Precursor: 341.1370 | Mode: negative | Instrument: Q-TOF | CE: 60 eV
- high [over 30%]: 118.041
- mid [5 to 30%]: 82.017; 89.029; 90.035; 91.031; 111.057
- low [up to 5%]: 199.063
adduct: [M-H]-
formula: C16H18N6O3
smiles: CCn1cc(OC2COCC2NC(=O)c2cnn3ncccc23)cn1
